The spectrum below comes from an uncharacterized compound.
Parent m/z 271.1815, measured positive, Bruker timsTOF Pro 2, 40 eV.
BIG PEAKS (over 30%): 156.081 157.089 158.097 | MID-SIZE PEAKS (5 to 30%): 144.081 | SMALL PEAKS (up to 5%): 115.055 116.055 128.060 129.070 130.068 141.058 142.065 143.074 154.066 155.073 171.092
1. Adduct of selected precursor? [M+H]+
2. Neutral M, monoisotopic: 270.1732
3. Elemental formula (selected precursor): C17H23N2O+
4. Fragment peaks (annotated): 158.097 C11H12N+, 157.089 C11H11N+, 156.081 C11H10N+
5. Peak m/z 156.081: C11H10N+
6. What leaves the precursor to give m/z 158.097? C6H11NO
7. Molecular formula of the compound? C17H22N2O
8. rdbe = 8
9. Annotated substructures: secondary amine; benzene ring; pyridine
10. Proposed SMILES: C1OCCC1C(C)NCc1ccc2nc(C)ccc2c1
